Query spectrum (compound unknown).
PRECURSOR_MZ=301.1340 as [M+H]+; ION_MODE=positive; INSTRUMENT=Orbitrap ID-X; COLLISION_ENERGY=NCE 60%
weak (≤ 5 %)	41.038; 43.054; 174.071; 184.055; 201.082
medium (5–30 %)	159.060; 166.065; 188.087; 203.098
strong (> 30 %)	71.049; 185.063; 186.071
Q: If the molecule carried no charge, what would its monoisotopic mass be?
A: 300.1274
Q: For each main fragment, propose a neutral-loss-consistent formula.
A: 203.098 C12H12FN2+, 188.087 C12H11FN+, 186.071 C12H9FN+, 185.063 C12H8FN+, 71.049 C4H7O+
Q: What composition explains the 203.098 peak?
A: C12H12FN2+
Q: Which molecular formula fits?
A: C17H17FN2O2
Q: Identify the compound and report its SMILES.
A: O=C(NCc1cccnc1-c1ccc(F)cc1)C1CCCO1
Q: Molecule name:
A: N-{[2-(4-FLUOROPHENYL)PYRIDIN-3-YL]METHYL}OXOLANE-2-CARBOXAMIDE
